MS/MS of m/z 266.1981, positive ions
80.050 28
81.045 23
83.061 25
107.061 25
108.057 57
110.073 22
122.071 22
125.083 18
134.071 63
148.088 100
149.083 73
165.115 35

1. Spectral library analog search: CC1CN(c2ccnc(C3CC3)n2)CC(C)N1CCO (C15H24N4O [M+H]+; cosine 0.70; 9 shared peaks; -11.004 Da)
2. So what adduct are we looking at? [M+H]+
3. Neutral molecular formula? C13H23N5O
4. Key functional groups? alcohol, tertiary amine, piperazine
5. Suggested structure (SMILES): Cc1nnc(N2CC(C)N(CCO)C(C)C2)nc1C
6. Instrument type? Bruker timsTOF Pro 2
7. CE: 60 eV
8. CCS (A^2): 165.5
